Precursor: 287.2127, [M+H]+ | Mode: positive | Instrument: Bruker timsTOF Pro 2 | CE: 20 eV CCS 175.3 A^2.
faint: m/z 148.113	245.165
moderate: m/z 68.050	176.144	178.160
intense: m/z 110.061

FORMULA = C18H26N2O
SMILES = Cc1noc(C)c1CNc1ccc(C(C)C)cc1C(C)C
NAME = N-[(3,5-dimethyl-1,2-oxazol-4-yl)methyl]-2,4-bis(propan-2-yl)aniline
